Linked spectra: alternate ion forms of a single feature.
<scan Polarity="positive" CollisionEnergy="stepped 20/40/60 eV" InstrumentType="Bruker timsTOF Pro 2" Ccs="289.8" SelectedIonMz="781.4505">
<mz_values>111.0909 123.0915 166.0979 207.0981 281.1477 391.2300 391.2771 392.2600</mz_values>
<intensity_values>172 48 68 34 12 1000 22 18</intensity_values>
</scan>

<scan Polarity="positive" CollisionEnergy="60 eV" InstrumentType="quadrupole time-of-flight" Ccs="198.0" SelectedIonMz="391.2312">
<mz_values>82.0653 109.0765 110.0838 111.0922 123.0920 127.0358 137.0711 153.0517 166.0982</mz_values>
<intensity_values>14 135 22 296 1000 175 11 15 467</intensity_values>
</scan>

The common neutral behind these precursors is 390.2216 from 781.4505 as [2M+H]+, 390.2239 from 391.2312 as [M+H]+.
formula	C21H28F2N4O
fragments	from the [2M+H]+ precursor, 391.2300 C21H29F2N4O+; 207.0981 C13H13F2+; 166.0979 C8H12N3O+; 123.0915 C7H11N2+; 111.0909 C6H11N2+
name	4-[2-(2,4-difluorophenyl)ethyl]-N-[(1,3,5-trimethyl-1H-pyrazol-4-yl)methyl]piperidine-1-carboxamide
smiles	Cc1nn(C)c(C)c1CNC(=O)N1CCC(CCc2ccc(F)cc2F)CC1
